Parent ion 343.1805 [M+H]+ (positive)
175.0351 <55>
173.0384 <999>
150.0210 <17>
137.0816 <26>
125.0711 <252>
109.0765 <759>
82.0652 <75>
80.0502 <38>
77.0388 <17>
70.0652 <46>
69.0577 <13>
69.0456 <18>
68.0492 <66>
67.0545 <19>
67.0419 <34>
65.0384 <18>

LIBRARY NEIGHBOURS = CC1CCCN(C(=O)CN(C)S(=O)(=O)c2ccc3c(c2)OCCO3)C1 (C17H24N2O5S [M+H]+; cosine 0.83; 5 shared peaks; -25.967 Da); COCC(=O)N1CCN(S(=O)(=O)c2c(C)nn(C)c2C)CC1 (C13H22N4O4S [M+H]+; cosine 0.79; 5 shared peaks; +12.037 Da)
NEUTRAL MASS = 342.1726
FORMULA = C15H26N4O3S
FRAGMENTS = 125.0711 C6H9N2O+; 109.0765 C6H9N2+; 82.0652 C5H8N+; 70.0652 C4H8N+; 68.0492 C4H6N+
NAME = N,N-diethyl-1-[(1,3,5-trimethyl-1H-pyrazol-4-yl)sulfonyl]pyrrolidine-2-carboxamide
SMILES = CCN(CC)C(=O)C1CCCN1S(=O)(=O)c1c(C)nn(C)c1C
INSTRUMENT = Bruker timsTOF Pro 2
COLLISION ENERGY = 60 eV
CCS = 174.8
